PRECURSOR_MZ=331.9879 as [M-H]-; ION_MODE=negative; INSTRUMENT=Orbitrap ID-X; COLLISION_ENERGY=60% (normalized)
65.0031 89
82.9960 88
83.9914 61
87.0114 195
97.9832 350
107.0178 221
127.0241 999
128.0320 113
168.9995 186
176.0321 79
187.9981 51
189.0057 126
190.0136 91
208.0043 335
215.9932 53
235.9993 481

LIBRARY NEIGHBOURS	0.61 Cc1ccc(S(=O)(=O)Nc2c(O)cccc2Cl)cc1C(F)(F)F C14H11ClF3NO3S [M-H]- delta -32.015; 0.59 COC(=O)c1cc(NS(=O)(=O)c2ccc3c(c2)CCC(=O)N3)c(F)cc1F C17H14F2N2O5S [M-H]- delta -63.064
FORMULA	C12H9F2NO4S2
FRAGMENTS	128.0320 C6H4F2N-, 97.9832 C4H2OS-, 87.0114 C6HN-, 82.9960 C4H3S-
RDBE	8
SMILES	COC(=O)c1sccc1S(=O)(=O)Nc1cc(F)ccc1F
NAME	methyl 3-[(2,5-difluorophenyl)sulfamoyl]thiophene-2-carboxylate
